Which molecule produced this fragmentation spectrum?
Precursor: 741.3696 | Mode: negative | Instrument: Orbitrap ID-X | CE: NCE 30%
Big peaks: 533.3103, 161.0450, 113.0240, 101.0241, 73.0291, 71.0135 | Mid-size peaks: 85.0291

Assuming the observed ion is [M+HCOO]-, M is 741.3696 - 44.9982 = 696.3714 Da.
Neutral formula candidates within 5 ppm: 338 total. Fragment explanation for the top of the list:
C41H49F5N2O2 0.0 ppm, 100%
C34H52N10O2S2 -0.3 ppm, 100%
C36H56O13 -1.0 ppm, 100%
Tie-break: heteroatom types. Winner C36H56O13 (-1.0 ppm, RDBE 9); runner-up C41H49F5N2O2 needs more element kinds.
Subformula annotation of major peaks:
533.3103 C30H45O8-, loss of C7H12O7
161.0450 C6H9O5-, loss of C31H48O10
113.0240 C5H5O3-, loss of C32H52O12; hexuronic-acid or hexose ring fragment
101.0241 C4H5O3-, loss of C33H52O12
85.0291 C4H5O2-, loss of C33H52O13
73.0291 C3H5O2-, loss of C34H52O13
71.0135 C3H3O2-, loss of C34H54O13
Which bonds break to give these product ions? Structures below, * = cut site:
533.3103 *OC1C(C)OC(OC2CCC3(C)C4CCC5(C)C(C6=CC(=O)OC6)CCC5(O)C4CCC3(O)C2)CC1OC
161.0450 *C1OC(CO)C(O)C(O)C1O
101.0241 *C(O)C(O)C(*)CO
85.0291 *C1=CC(=O)OC1
Natural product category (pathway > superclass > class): Terpenoids; Steroids; Cardenolides
Family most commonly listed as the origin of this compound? Apocynaceae
Thus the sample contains Periplocin (C36H56O13), drawn as C1(OC2OC(CO)C(O)C(O)C2O)C(C)OC(OC2CCC3(C)C4CCC5(C)C(C6=CC(=O)OC6)CCC5(O)C4CCC3(O)C2)CC1OC.
Heads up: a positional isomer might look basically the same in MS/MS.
